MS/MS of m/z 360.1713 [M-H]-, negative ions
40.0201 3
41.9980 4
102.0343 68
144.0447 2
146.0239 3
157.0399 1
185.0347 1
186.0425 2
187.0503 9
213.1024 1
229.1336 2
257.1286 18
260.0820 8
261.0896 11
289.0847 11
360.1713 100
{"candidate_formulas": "C22H23N3O2 (-1.2 ppm), C13H29ClFN3O5 (+1.7 ppm), C9H22F3N9O3 (-3.3 ppm); 26 CHNOPSFCl formulas within 5 ppm", "formula": "C22H23N3O2", "precursor_ion": "C22H22N3O2-", "fragments": "289.0847 C17H11N3O2-, 260.0820 C16H10N3O-, 257.1286 C15H17N2O2-, 187.0503 C10H7N2O2-, 102.0343 C7H4N-, 41.9980 CNO-", "rdbe": "13", "groups": "amide, lactam, nitrile, benzene ring", "smiles": "c1cc(C#N)ccc1C(=O)Nc1ccc2c(c1)CCC(=O)N2CCC(C)C", "instrument": "Orbitrap ID-X", "collision_energy": "NCE 20/45/60 merged"}
